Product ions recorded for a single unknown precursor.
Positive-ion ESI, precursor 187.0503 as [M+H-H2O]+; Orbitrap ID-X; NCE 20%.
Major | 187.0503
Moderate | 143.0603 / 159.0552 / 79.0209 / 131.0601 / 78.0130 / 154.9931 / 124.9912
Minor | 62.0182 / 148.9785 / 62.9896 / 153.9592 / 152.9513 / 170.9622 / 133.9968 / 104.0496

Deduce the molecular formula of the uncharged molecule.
C10H8N2O3
Suggested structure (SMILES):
O=C(O)c1cc(-n2ccnc2)ccc1O
